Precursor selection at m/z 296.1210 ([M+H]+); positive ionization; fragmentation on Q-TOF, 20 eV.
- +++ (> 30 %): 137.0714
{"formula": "C14H15F2N3O2", "smiles": "COc1c(F)cc(NC(=O)c2cc(C(C)C)[nH]n2)cc1F"}
